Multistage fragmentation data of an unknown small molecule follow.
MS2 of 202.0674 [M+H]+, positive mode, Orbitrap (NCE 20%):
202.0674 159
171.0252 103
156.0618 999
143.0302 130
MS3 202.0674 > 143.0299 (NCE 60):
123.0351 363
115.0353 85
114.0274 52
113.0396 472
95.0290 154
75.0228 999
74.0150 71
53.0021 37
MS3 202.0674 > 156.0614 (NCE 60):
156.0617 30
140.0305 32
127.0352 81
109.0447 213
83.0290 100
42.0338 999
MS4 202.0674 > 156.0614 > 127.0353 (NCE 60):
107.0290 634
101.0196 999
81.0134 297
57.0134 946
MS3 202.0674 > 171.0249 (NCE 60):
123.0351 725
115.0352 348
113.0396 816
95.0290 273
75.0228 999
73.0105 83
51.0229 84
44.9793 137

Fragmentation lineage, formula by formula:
C9H10F2NO2+ -(C2H5NO)-> C7H5F2O+
C9H10F2NO2+ -(CH2O2)-> C8H8F2N+ -(CH3N)-> C7H5F2+
C9H10F2NO2+ -(CH5N)-> C8H5F2O2+
Formula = C9H9F2NO2
Name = 2-(2,5-difluorophenyl)-2-(methylamino)acetic acid
Smiles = CNC(C(=O)O)c1cc(F)ccc1F
